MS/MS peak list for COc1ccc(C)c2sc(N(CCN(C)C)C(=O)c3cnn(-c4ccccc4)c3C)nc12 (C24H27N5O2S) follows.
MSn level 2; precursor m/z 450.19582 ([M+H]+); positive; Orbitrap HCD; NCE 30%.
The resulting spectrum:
moz: 405.13790, ab: 11
moz: 185.07090, ab: 100
moz: 72.08062, ab: 18
